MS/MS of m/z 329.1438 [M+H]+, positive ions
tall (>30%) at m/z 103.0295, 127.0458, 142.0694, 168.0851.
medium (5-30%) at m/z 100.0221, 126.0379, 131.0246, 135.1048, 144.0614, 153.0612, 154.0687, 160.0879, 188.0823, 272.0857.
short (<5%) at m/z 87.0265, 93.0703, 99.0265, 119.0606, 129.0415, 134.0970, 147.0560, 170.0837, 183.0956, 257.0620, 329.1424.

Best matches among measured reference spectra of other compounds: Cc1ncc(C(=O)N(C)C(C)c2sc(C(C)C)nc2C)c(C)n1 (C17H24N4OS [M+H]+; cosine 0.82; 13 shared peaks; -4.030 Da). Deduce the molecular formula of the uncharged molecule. C17H20N4OS. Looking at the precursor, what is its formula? C17H21N4OS+. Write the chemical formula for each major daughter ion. 188.0823 C10H10N3O+, 168.0851 C9H14NS+, 160.0879 C9H10N3+, 142.0694 C7H12NS+, 131.0246 C7H3N2O+, 127.0458 C6H9NS+, 126.0379 C6H8NS+, 103.0295 C6H3N2+. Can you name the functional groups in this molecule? amide, nitrile, pyridine, thiazole. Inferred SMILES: Cc1nc(C(C)C)sc1C(C)N(C)C(=O)c1ccc(C#N)cn1. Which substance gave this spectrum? 5-cyano-N-methyl-N-{1-[4-methyl-2-(propan-2-yl)-1,3-thiazol-5-yl]ethyl}pyridine-2-carboxamide. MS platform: Bruker timsTOF Pro 2. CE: 40 eV. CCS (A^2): 184.9.
